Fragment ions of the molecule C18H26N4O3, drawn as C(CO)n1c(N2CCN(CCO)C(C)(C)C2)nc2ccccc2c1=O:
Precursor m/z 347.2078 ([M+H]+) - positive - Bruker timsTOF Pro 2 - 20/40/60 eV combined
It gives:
# m/z, abundance, ion
88.076, 53, C4H10NO+
90.034, 49, 
145.041, 21, C8H5N2O+
146.024, 503, 
189.067, 721, C10H9N2O2+
260.140, 120, C14H18N3O2+
286.156, 29, C16H20N3O2+
347.209, 999, C18H27N4O3+
